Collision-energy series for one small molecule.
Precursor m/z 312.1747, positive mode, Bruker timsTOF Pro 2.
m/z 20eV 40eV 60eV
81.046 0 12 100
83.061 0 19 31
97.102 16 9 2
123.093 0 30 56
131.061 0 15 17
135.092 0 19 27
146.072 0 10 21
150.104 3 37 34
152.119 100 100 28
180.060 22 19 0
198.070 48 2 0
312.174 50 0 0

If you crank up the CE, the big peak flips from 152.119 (C8H14N3+) to 81.046 (C4H5N2+).
How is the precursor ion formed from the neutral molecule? [M+H]+
Which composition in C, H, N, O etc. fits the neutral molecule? C15H25N3O2S
Molecular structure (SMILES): CC1CC(C)(CS(=O)(=O)N2CCCC(c3ccn[nH]3)C2)C1
